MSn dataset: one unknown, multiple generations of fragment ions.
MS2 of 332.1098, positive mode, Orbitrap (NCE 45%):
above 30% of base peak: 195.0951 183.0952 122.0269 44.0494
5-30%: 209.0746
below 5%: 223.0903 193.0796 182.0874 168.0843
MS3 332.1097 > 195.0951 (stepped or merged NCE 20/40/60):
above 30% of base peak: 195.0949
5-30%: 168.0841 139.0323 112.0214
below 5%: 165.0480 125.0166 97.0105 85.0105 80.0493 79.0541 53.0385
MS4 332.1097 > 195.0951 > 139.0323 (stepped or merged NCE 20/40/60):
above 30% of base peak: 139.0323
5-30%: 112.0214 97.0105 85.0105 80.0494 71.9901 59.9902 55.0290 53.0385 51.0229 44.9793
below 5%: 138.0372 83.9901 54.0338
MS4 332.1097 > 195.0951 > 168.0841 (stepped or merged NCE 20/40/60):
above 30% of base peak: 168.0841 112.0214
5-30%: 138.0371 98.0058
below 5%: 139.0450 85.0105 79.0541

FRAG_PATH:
C13H22N3O3S2+ -(C3H7NO3S)-> C10H15N2S+ -(C4H8)-> C6H7N2S+
C13H22N3O3S2+ -(C3H7NO3S)-> C10H15N2S+ -(CHN)-> C9H14NS+
ADDUCT	[M+H]+
FORMULA	C13H21N3O3S2
SMILES	CCC1CCc2nc(NC(=O)CN(C)S(C)(=O)=O)sc2C1
